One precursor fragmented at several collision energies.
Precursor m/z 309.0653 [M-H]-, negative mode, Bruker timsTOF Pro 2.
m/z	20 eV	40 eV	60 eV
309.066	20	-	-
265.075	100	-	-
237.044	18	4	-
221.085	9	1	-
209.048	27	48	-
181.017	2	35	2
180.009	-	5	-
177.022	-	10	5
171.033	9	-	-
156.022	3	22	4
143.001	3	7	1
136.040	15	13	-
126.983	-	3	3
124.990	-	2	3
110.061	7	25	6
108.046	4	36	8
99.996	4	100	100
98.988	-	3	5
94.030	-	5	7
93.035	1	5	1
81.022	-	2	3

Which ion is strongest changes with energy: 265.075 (C13H14ClN2O2-) at the low end, 99.996 (C4H3ClN-) at the high end.
Identify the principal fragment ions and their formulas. 265.075 C13H14ClN2O2-; 237.044 C11H10ClN2O2-; 209.048 C10H10ClN2O-; 156.022 C7H7ClNO-; 136.040 C7H6NO2-; 110.061 C6H8NO-; 108.046 C6H6NO-; 99.996 C4H3ClN-
What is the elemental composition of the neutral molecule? C14H15ClN2O4
Molecular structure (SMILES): CCn1cc(Cl)cc1C(=O)NCc1cc(C(=O)O)c(C)o1
Compound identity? 5-{[(4-chloro-1-ethyl-1H-pyrrol-2-yl)formamido]methyl}-2-methylfuran-3-carboxylic acid
